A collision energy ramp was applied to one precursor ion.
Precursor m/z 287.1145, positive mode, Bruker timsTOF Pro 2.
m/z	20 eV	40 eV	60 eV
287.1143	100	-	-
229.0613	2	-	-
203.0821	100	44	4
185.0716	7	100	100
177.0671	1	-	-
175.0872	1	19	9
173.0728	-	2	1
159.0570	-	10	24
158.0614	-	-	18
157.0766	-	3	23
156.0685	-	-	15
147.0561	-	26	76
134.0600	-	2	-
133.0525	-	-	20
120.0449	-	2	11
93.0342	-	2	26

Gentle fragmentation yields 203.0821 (C11H11N2O2+) as the main ion, while stronger fragmentation makes 185.0716 (C11H9N2O+) the main ion.
Give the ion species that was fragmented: [M+H]+
Peak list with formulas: 203.0821 C11H11N2O2+; 185.0716 C11H9N2O+; 175.0872 C10H11N2O+; 159.0570 C9H7N2O+; 158.0614 C10H8NO+; 157.0766 C10H9N2+; 156.0685 C10H8N2+; 147.0561 C8H7N2O+
What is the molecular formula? C14H14N4O3
Structural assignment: Cc1noc(C2CC(O)CN2c2nc3ccccc3o2)n1
